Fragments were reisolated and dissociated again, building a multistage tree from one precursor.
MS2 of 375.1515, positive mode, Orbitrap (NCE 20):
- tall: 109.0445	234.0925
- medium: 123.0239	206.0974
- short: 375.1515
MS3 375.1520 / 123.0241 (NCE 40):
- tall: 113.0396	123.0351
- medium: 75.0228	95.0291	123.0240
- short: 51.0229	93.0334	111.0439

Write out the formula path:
C20H21F2N2O3+, minus C13H17FN2O2 gives C7H4FO+
What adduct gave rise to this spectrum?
[M+H]+
Predicted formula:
C20H20F2N2O3
Resolved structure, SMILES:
O=C(NOCc1ccc(F)cc1)C1CCCN(C(=O)c2ccc(F)cc2)C1
